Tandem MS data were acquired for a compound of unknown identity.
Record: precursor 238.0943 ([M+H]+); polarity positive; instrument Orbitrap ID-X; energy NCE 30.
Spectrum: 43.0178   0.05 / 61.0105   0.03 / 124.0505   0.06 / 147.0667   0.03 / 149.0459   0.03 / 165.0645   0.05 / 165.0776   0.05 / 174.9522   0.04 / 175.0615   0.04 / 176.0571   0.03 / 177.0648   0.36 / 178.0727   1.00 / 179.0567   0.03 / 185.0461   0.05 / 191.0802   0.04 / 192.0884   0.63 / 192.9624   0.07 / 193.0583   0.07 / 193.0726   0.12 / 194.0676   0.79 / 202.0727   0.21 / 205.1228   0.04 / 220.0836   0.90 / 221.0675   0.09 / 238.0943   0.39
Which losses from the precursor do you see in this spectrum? H2O (water) to 220.0836; H4O2 (two waters) to 202.0727. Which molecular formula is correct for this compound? C9H11N5O3. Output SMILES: CC(O)C(O)c1cnc2[nH]c(N)nc(=O)c2n1.
